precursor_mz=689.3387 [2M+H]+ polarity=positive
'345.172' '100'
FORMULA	C18H21FN4O2
FRAGMENTS	345.172 C18H22FN4O2+
INSTRUMENT	Bruker timsTOF Pro 2
COLLISION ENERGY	20 eV
CCS	253.7
